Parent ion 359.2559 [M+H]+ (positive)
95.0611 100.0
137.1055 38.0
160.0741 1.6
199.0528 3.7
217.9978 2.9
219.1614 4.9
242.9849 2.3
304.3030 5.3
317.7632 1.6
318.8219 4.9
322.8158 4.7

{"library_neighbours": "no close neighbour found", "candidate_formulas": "C21H33F3O (+0.8 ppm), C19H30N6O (+1.4 ppm), C19H38N2S2 (+2.7 ppm), C16H34N6OS (-8.0 ppm), C11H31FN8O4 (+9.5 ppm); 19 CHNOPSFCl formulas within 10 ppm", "formula": "C19H30N6O", "precursor_ion": "C19H31N6O+", "fragments": "219.1614 C12H19N4+; 137.1055 C8H13N2+; 95.0611 C5H7N2+", "smiles": "Cc1nn(C(C)C)cc1CNCC1CCC(=O)N(C)C1c1cnn(C)c1", "instrument": "Bruker timsTOF Pro 2", "collision_energy": "60 eV", "ccs": "209.5"}
